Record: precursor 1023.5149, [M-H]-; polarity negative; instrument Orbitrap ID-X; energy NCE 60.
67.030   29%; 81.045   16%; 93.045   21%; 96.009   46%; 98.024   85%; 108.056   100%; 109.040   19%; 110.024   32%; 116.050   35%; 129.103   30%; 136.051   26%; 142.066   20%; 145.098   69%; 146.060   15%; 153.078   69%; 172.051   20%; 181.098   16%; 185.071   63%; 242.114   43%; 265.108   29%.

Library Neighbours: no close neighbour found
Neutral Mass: 1024.5243
Formula: C50H68N14O10
Smiles: CCCCC(NC(C)=O)C(=O)NC1CC(=O)NCCCCC(C(=O)O)NC(=O)C(Cc2c[nH]c3ccccc23)NC(=O)C(CCCN=C(N)N)NC(=O)C(Cc2ccccc2)NC(=O)C(Cc2cnc[nH]2)NC1=O
Name: Bremelanotide
